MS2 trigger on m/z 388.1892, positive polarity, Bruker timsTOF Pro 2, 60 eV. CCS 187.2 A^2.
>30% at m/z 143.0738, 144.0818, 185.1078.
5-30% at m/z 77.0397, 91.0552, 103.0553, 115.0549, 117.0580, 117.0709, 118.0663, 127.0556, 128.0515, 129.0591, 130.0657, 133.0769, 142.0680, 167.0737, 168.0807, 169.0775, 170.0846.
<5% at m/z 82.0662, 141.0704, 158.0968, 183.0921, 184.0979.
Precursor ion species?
[M+H]+
Write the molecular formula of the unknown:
C21H21N7O
Candidate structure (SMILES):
Cc1nn(-c2ccccc2)c(C)c1CCC(=O)Nc1cccc(-n2cnnn2)c1
